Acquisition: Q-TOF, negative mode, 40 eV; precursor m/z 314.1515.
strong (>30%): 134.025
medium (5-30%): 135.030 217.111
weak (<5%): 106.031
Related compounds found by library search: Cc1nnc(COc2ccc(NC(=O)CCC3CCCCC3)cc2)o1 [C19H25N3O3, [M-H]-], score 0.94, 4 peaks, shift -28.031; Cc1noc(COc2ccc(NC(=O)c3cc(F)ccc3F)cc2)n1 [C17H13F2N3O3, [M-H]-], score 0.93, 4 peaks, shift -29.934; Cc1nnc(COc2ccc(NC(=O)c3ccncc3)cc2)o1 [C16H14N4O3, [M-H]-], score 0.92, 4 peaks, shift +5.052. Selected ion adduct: [M-H]-. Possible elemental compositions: C10H27ClN5O2P (-1.0 ppm), C8H23FN7O3P (+1.2 ppm), C17H21N3O3 (+1.5 ppm), C15H23F2N3S (+2.2 ppm), C15H20F3N3O (+9.3 ppm); 34 CHNOPSFCl formulas within 10 ppm. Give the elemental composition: C17H21N3O3. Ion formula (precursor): C17H20N3O3-. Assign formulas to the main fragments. 217.111 C13H15NO2-; 134.025 C7H4NO2-. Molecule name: N-{4-[(5-methyl-1,3,4-oxadiazol-2-yl)methoxy]phenyl}cyclohexanecarboxamide. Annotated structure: Cc1nnc(COc2ccc(NC(=O)C3CCCCC3)cc2)o1.
